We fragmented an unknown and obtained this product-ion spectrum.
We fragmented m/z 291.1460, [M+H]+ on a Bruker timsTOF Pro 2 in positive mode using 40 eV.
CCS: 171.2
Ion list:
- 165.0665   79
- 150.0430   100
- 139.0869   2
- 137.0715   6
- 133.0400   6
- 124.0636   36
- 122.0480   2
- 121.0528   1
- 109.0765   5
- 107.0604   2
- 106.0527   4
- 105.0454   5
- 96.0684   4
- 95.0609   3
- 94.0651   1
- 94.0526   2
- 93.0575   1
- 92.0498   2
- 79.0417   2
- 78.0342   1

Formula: C14H18N4O3
Smiles: n1cc(C)cc(NC(=O)Nc2c(C)noc2CC)c1OC
